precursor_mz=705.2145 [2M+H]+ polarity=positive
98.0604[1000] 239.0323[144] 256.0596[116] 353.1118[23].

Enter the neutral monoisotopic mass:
352.1035
Identify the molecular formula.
C17H15F3N2O3
Assign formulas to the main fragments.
98.0604 C5H8NO+
Which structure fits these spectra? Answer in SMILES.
CN1CC(NC(=O)c2ccc(-c3cccc(C(F)(F)F)c3)o2)CC1=O
Instrument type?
Bruker timsTOF Pro 2
Energy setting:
60 eV
Collision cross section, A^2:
244.0
